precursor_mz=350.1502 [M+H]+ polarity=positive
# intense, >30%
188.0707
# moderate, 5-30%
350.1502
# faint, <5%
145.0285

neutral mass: 349.1426
candidate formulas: C20H19N3O3 (+0.8 ppm), C17H20FN3O4 (-2.5 ppm), C17H26ClF2NS (-3.8 ppm); 31 CHNOPSFCl formulas within 5 ppm
formula: C20H19N3O3
precursor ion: C20H20N3O3+
smiles: Cc1nn(CCNC(=O)c2cc3ccccc3o2)c(C)c1-c1ccco1
instrument: Orbitrap ID-X
collision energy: NCE 30
